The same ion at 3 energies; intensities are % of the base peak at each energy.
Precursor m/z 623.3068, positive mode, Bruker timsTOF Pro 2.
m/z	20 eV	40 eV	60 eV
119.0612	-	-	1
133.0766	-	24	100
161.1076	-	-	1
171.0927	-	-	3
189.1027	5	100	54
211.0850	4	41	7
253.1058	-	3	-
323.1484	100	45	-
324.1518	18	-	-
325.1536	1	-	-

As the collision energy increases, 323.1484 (C16H20N4NaO2+) gives way to 133.0766 (C8H9N2+) as the dominant ion.
Question: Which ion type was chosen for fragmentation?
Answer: [2M+Na]+
Question: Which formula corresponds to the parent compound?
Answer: C16H20N4O2
Question: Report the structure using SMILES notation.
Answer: c1ccc2c(c1)NC(=O)C(C)CN2Cc1noc(CCC)n1
